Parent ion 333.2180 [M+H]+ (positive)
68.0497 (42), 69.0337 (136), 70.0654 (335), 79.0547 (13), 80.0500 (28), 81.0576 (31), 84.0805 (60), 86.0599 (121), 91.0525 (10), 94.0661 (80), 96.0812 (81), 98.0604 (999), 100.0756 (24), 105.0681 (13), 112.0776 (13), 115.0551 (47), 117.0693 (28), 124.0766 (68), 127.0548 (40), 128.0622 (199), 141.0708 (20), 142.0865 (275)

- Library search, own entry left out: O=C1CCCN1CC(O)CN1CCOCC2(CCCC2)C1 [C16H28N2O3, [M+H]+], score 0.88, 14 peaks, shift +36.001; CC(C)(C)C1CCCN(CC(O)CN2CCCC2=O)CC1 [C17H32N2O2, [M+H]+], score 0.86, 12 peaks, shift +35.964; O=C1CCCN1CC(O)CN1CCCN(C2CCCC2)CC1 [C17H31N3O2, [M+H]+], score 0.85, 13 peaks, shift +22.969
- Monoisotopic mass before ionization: 332.2100
- Possible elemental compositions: C16H29FN2O4 (-1.2 ppm), C19H28N2O3 (+2.2 ppm), C17H25FN6 (-5.3 ppm), C19H31ClF2 (+7.5 ppm), C16H32N2O3S (-7.9 ppm); 19 CHNOPSFCl formulas within 10 ppm
- Which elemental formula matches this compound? C19H28N2O3
- Assigned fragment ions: 142.0865 C7H12NO2+, 98.0604 C5H8NO+, 70.0654 C4H8N+
- Any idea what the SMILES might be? O=C1CCCN1CC(O)CN1CCC(c2ccccc2CO)CC1
- Instrument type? Bruker timsTOF Pro 2
- CE: 60 eV
- CCS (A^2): 183.5
